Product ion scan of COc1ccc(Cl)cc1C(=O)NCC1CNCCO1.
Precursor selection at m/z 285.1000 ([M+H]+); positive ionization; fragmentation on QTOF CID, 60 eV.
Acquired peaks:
mass/charge: 75.0231 77.0386 97.9920 111.0002 125.9875 153.9822 169.0056
RelativeIntensity: 133 131 138 659 1000 208 230
Collision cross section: 168.1
